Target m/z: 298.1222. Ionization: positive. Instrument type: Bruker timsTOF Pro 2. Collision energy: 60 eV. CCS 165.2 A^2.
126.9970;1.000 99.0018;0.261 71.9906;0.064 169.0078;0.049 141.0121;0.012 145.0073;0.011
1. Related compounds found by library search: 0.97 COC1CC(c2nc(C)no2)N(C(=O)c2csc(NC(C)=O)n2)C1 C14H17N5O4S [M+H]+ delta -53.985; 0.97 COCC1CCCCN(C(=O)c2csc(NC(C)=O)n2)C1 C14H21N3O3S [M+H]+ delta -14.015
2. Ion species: [M+H]+
3. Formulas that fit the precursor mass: C13H19N3O3S (+0.7 ppm), C11H21F2N3S2 (+1.4 ppm), C8H20ClN7OS (+3.6 ppm), C9H15N9OS (+9.7 ppm); 33 CHNOPSFCl formulas within 10 ppm
4. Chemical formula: C13H19N3O3S
5. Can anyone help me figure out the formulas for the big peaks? 169.0078 C6H5N2O2S+, 126.9970 C4H3N2OS+, 99.0018 C3H3N2S+
6. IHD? 6
7. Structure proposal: COC1CCCN(C(=O)c2csc(NC(C)=O)n2)CC1
